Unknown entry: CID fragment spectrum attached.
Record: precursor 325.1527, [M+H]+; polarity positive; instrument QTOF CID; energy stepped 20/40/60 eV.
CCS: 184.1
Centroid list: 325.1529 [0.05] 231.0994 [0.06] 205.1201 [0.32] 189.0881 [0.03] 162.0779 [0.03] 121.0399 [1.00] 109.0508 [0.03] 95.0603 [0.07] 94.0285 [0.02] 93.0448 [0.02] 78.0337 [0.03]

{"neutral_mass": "324.1447", "precursor_ion": "C15H17N8O+", "fragments": "231.0994 C10H11N6O+; 205.1201 C9H13N6+; 162.0779 C7H8N5+; 121.0399 C6H5N2O+; 95.0603 C5H7N2+", "formula": "C15H16N8O", "rdbe": "12", "groups": "aniline nitrogen; urea; pyridine; piperazine", "smiles": "c12cncc(N3CCN(C(=O)Nc4cccnc4)CC3)n1ncn2"}
